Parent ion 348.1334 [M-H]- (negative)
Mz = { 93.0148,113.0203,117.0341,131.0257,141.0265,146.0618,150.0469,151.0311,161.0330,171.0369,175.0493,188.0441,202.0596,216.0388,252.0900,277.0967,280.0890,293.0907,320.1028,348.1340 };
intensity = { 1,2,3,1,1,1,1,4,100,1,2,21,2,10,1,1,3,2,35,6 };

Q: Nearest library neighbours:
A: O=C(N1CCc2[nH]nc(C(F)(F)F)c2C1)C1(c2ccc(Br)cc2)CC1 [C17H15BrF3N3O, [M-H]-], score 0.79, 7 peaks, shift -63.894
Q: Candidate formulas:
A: C18H18F3N3O (+1.4 ppm), C15H19F4N3O2 (-1.9 ppm), C10H25FN3O7P (-2.1 ppm), C8H22ClF2N9S (+9.0 ppm); 63 CHNOPSFCl formulas within 10 ppm
Q: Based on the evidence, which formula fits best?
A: C18H18F3N3O
Q: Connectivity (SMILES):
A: O=C(N1CCc2[nH]nc(C(F)(F)F)c2C1)C1(c2ccccc2)CCC1
Q: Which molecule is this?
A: 5-(1-phenylcyclobutanecarbonyl)-3-(trifluoromethyl)-1H,4H,5H,6H,7H-pyrazolo[4,3-c]pyridine
Q: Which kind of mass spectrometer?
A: Bruker timsTOF Pro 2
Q: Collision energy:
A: 40 eV
Q: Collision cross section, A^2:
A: 177.8
